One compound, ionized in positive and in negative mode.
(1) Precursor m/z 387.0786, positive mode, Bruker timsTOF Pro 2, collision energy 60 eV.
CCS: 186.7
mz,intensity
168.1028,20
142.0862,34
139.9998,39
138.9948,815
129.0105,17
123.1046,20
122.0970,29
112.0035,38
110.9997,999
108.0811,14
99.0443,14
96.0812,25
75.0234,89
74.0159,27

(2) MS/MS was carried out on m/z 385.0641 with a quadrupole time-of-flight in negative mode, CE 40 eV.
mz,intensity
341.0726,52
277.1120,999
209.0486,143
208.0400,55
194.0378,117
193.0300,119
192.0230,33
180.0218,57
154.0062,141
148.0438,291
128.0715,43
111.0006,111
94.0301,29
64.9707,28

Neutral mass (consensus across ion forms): 386.0713 from 387.0786 as [M+H]+, 386.0714 from 385.0641 as [M-H]-
Molecular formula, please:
C16H19ClN2O5S
Note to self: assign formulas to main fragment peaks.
from the [M-H]- precursor, 194.0378 C10H9ClNO-, 180.0218 C9H7ClNO-, 154.0062 C7H5ClNO-, 148.0438 C5H10NO2S-, 111.0006 C6H4Cl-
Structural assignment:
O=C(O)C1CCCN(S(=O)(=O)C2CN(C(=O)c3cccc(Cl)c3)C2)C1
